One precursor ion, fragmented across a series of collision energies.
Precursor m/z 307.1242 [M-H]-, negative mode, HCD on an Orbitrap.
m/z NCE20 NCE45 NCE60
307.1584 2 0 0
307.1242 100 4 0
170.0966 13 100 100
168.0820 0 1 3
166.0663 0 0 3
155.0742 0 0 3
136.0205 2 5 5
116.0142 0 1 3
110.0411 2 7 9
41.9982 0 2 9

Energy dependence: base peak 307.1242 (C19H16FN2O-) at low CE -> 170.0966 (C12H12N-) at high CE.
{"fragments": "170.0966 C12H12N-", "formula": "C19H17FN2O", "smiles": "c1cccc2nc(CC)c(C)c(C(=O)Nc3ccc(F)cc3)c12"}
